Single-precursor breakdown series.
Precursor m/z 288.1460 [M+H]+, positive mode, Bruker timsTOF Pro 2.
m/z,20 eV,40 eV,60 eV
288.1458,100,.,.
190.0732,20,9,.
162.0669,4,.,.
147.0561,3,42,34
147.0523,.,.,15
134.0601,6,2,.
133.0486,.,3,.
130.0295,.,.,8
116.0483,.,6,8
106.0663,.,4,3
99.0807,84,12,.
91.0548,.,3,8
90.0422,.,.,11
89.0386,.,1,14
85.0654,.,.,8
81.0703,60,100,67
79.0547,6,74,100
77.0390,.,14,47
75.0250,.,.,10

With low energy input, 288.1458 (C14H18N5O2+) is the prominent product ion; with high energy input, 79.0547 (C6H7+) is.
FRAGMENTS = 190.0732 C8H8N5O+, 99.0807 C6H11O+, 89.0386 C7H5+, 81.0703 C6H9+, 79.0547 C6H7+, 77.0390 C6H5+
FORMULA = C14H17N5O2
SMILES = c1cc(-c2nnn(CC3CCCCO3)n2)ccc1C(N)=O
